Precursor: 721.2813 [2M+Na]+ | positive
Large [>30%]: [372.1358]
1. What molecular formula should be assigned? C17H23N3O3S
2. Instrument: Bruker timsTOF Pro 2
3. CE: 40 eV
4. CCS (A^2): 265.7
